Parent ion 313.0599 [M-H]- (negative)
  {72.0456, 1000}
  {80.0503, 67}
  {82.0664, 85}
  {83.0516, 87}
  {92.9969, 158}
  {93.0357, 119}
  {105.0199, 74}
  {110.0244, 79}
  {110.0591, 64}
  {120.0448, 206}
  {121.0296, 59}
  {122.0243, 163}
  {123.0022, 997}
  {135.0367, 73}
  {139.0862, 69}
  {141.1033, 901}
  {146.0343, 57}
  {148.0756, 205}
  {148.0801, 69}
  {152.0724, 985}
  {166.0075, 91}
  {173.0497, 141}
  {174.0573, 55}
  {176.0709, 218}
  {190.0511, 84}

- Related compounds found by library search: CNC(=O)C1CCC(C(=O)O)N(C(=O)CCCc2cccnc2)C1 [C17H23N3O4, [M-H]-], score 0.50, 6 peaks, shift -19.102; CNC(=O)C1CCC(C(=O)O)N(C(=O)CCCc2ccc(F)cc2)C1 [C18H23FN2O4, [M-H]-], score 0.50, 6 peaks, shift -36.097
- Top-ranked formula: C13H15ClN2O5
- Candidate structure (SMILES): CNC(=O)C1CCC(C(=O)O)N(C(=O)c2ccc(Cl)o2)C1
- Name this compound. (2S,5S)-1-(5-chlorofuran-2-carbonyl)-5-(methylcarbamoyl)piperidine-2-carboxylic acid
- Which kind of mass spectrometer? Bruker timsTOF Pro 2
- Energy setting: 60 eV
- CCS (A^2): 170.5
